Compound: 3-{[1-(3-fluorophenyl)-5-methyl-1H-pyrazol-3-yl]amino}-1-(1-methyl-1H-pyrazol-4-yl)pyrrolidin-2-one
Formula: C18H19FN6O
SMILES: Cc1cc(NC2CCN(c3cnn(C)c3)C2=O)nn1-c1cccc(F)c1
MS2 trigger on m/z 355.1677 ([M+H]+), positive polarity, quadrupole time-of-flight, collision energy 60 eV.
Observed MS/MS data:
>30%: 218.1091 [C12H13FN3+] 148.0560 136.0550 135.0484 110.0717 [C5H8N3+]
5-30%: 192.0933 [C10H11FN3+] 191.0884 190.0786 [C10H9FN3+] 176.0745 [C10H9FN2+] 175.0662 [C10H8FN2+] 173.0513 [C10H6FN2+] 164.0803 [C8H10N3O+] 163.0669 [C9H8FN2+] 151.0678 150.0719 150.0587 147.0524 108.0562 [C5H6N3+] 95.0607 [C5H7N2+] 95.0297 [C6H4F+]
Collision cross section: 187.2
